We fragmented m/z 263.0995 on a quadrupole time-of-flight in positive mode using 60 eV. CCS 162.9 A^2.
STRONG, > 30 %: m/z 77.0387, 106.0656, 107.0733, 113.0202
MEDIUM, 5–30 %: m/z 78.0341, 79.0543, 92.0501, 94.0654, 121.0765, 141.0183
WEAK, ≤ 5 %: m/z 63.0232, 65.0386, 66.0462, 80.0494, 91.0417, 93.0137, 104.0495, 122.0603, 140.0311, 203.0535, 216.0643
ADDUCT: [M+H]+
FORMULA: C14H12F2N2O
FRAGMENTS: 113.0202 C6H3F2+, 107.0733 C7H9N+, 106.0656 C7H8N+, 94.0654 C6H8N+, 77.0387 C6H5+
SMILES: Cc1ccc(CNC(=O)c2cc(F)cc(F)c2)cn1
